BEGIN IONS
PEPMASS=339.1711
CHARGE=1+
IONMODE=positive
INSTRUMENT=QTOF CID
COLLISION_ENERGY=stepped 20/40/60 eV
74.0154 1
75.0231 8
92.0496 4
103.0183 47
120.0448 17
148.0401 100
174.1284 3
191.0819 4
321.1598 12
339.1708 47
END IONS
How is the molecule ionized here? [M+H]+
Which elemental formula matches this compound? C20H22N2O3
Canonical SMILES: NC(=O)c1ccc(C(=O)N2CCC(c3ccccc3)C(CO)C2)cc1
